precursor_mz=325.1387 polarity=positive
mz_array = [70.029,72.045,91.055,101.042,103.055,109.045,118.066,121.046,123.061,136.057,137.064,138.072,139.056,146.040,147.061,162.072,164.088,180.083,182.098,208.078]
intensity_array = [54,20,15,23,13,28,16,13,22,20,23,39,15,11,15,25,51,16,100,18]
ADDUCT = [M+H]+
FORMULA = C16H21FN2O2S
DIAGNOSTIC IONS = 109.045 = fluorobenzyl
RDBE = 7
GROUPS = urea, thioether, benzene ring, morpholine, aryl fluoride
SMILES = O=C(NC1CCSCC1)N1CCOC(c2ccccc2F)C1
INSTRUMENT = Bruker timsTOF Pro 2
COLLISION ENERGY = 40 eV
CCS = 176.9
